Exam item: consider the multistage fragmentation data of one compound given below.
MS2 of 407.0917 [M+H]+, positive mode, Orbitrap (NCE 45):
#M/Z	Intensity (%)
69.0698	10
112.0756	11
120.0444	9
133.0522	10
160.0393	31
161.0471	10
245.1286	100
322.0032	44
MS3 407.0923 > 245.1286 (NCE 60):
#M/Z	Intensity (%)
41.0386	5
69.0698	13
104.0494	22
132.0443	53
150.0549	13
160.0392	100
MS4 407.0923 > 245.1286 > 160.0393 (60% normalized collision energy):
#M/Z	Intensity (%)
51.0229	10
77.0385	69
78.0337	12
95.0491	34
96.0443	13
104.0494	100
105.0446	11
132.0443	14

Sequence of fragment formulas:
C20H21Cl2N2O3+ -(C6H4Cl2O)-> C14H17N2O2+ -(C5H11N)-> C9H6NO2+
formula: C20H20Cl2N2O3
smiles: O=C(COc1ccc(Cl)cc1Cl)Nc1ccc(C(=O)N2CCCCC2)cc1
